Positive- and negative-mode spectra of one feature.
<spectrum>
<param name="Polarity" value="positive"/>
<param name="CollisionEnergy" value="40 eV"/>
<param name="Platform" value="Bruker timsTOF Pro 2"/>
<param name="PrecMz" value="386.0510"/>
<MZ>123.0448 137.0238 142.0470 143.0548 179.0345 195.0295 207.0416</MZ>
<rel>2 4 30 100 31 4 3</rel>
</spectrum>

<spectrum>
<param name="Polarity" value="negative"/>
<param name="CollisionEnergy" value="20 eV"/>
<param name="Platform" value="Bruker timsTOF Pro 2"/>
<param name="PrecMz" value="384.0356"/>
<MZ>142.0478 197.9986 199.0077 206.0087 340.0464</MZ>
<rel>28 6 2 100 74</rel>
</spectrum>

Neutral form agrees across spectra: 385.0437 from 386.0510 as [M+H]+; 385.0429 from 384.0356 as [M-H]-.
{"formula": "C16H13F2NO6S", "fragments": "from the [M-H]- precursor, 340.0464 C15H12F2NO4S-, 142.0478 C7H6F2N-", "smiles": "CN(c1ccc(F)c(F)c1)S(=O)(=O)c1cc2c(c(C(=O)O)c1)OCCO2"}
